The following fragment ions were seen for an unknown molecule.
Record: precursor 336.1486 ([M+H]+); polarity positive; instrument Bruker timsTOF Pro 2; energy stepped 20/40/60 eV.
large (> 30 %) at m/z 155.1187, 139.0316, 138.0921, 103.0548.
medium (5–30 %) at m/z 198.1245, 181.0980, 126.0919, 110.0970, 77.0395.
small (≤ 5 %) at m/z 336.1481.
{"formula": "C17H22ClN3O2", "smiles": "c1(C(C)(C)C)coc(CNC(=O)NC(C)c2ccc(Cl)cc2)n1", "name": "3-[(4-tert-butyl-1,3-oxazol-2-yl)methyl]-1-[(1R)-1-(4-chlorophenyl)ethyl]urea"}
